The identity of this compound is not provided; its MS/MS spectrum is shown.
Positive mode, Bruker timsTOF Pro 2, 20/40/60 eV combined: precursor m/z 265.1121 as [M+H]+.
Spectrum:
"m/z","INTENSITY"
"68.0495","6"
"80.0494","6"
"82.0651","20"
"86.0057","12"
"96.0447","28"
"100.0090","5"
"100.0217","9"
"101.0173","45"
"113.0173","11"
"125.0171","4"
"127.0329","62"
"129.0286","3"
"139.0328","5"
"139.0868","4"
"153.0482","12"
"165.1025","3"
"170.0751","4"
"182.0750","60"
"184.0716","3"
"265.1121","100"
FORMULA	C12H16N4OS
SMILES	N1(c2nccs2)CCN(Cc2cc(C)no2)CC1
